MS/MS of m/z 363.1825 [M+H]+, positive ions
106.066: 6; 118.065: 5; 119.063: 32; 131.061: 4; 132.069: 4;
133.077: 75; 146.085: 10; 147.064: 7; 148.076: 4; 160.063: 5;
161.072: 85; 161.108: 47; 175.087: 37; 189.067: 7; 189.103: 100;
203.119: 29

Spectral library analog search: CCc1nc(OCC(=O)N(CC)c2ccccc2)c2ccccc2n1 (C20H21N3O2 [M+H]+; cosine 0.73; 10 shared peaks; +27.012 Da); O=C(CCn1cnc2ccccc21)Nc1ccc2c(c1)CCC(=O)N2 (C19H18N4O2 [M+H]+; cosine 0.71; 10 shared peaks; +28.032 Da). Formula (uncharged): C21H22N4O2. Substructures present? amide; lactam; benzene ring; imidazole. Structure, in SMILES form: CCN1C(=O)CCc2cc(NC(=O)CCn3cnc4ccccc43)ccc21. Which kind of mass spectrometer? Bruker timsTOF Pro 2. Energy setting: 60 eV. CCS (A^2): 199.6.
